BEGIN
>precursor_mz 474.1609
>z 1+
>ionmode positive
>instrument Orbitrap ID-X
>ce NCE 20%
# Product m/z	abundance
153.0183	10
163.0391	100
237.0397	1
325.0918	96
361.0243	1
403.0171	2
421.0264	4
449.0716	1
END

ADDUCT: [M+NH4]+
FORMULA: C20H24O12
NAME: apiosylskimmin
SMILES: c1cc(OC2OC(COC3OCC(O)(CO)C3O)C(O)C(O)C2O)cc2oc(=O)ccc12
